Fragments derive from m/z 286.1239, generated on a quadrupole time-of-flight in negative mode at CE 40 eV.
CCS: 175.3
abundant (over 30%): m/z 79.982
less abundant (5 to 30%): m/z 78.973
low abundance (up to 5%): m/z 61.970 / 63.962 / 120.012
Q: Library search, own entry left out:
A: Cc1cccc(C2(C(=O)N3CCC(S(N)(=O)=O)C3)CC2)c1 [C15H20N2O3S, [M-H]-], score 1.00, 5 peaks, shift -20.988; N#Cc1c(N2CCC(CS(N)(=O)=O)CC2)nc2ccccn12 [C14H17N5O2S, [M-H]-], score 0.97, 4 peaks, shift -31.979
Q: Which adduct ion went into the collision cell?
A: [M-H]-
Q: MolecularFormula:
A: C12H21N3O3S
Q: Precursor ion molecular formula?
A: C12H20N3O3S-
Q: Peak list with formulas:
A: 79.982 H2NO2S-; 78.973 HNO2S-; 61.970 NOS-
Q: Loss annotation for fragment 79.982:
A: C12H18N2O
Q: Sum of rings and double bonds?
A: 4
Q: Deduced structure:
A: CCn1c(C)cc(C(=O)NCC(C)S(N)(=O)=O)c1C
